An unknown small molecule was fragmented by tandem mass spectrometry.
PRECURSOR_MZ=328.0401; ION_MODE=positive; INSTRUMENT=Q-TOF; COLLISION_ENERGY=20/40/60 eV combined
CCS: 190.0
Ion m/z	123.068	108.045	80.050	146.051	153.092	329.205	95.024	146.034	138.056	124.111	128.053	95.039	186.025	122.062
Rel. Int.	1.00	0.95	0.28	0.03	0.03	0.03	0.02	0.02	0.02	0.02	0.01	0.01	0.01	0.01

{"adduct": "[M+H]+", "neutral_mass": "327.0332", "fragments": "123.068 C7H9NO+, 108.045 C6H6NO+, 80.050 C5H6N+", "formula": "C14H14ClNO4S", "rdbe": "8", "smiles": "COc1ccccc1NS(=O)(=O)c1cc(Cl)ccc1OC"}
